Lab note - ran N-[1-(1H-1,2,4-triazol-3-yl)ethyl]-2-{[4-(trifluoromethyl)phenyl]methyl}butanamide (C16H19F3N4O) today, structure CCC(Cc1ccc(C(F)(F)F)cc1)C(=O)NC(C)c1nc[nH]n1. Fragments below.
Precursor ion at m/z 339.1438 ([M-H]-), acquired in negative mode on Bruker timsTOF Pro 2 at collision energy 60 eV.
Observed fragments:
strong (>30%): 94.0419
medium (5-30%): 111.0690 145.0272 161.0760
weak (<5%): 68.0259 159.0595 161.0804 179.0677 198.0280
Ion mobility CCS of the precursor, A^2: 181.2
